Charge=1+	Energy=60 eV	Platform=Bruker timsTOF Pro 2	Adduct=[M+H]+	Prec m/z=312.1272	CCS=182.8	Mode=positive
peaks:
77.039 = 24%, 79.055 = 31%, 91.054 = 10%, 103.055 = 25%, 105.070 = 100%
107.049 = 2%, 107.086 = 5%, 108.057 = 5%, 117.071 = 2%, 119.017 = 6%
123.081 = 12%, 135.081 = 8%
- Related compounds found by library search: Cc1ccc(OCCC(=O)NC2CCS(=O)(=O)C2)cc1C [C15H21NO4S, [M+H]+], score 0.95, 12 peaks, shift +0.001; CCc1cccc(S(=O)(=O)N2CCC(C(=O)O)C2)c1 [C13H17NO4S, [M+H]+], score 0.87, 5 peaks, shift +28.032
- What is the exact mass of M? 311.1191
- Formula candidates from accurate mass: C15H19ClFN3O (-0.5 ppm), C15H21NO4S (+2.6 ppm), C9H22N5O3PS (+5.9 ppm), C12H19F2NO6 (+6.0 ppm), C16H22FNS2 (+6.9 ppm); 35 CHNOPSFCl formulas within 10 ppm
- Formula: C15H21NO4S
- What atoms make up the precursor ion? C15H22NO4S+
- Diagnostic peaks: 77.039 = phenyl
- Give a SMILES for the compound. O=C(CCOc1cc(C)cc(C)c1)NC1CCS(=O)(=O)C1
